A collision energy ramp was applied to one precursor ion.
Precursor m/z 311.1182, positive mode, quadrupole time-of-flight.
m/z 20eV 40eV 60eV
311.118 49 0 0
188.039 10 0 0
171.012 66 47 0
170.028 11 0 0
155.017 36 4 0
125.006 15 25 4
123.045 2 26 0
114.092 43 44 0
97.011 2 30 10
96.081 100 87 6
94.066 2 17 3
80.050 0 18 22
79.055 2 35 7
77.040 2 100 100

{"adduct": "[M+H]+", "formula": "C13H18N4O3S", "smiles": "CCCn1cc(CNS(=O)(=O)c2ccccc2OC)nn1"}
